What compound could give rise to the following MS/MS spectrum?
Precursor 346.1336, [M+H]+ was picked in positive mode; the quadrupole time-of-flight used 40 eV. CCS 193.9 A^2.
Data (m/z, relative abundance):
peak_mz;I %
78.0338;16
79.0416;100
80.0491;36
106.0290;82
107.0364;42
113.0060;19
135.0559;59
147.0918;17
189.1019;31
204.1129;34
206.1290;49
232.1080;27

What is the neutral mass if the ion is [M+H]+? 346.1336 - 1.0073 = 345.1263 Da.
Formula: C16H19N5O2S, +1.1 ppm, RDBE 10 (one of 64 candidates at 10 ppm).
Candidate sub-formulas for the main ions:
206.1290 C11H16N3O+, loss of C5H4N2OS
204.1129 C11H14N3O+, loss of C5H6N2OS
189.1019 C11H13N2O+, loss of C5H7N3OS
135.0559 C7H7N2O+, loss of C9H13N3OS
106.0290 C6H4NO+, loss of C10H16N4OS
80.0491 C5H6N+, loss of C11H14N4O2S
79.0416 C5H5N+, loss of C11H15N4O2S
Suggested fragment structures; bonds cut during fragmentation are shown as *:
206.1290 *NC1CCN(C(=O)c2ccncc2)CC1
204.1129 *NC1CCN(C(=O)c2ccncc2)CC1
189.1019 *C1CCN(C(=O)c2ccncc2)CC1
106.0290 *C(=O)c1ccncc1
Pretty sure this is 4-ethyl-N-[1-(pyridine-4-carbonyl)piperidin-4-yl]-1,2,3-thiadiazole-5-carboxamide, C16H19N5O2S, SMILES CCc1nnsc1C(=O)NC1CCN(C(=O)c2ccncc2)CC1.
